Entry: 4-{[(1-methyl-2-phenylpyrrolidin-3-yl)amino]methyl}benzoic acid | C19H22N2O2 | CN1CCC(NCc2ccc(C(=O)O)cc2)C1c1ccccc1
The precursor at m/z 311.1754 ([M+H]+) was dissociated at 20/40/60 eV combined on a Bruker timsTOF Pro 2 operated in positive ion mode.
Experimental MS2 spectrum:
>30%: 107.050, 135.045, 160.113, 311.176
5-30%: 91.055, 115.055, 117.070, 129.070, 132.081, 158.097, 268.134, 280.134
Ion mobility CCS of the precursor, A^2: 176.2
